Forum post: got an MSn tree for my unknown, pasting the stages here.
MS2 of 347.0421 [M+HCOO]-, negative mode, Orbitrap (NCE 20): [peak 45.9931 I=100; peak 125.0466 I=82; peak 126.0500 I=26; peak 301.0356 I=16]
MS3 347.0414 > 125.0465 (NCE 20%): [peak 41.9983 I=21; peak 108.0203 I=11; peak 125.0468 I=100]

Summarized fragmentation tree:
C9H8F5N4O5- -(C5H3F5O4)-> C4H5N4O-
- Neutral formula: C8H7F5N4O3
- Assigned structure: O=C(Cn1ccnc1[N+](=O)[O-])NCC(F)(F)C(F)(F)F
- Any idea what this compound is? EF-5
